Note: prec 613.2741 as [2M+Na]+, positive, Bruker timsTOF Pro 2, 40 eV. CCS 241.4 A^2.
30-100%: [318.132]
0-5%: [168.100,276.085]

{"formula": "C15H21NO5", "fragments": "318.132 C15H21NNaO5+, 276.085 C12H15NNaO5+, 168.100 C7H15NNaO2+", "smiles": "COc1ccc(O)c(C(=O)NCC(C)C(=O)OC(C)C)c1"}
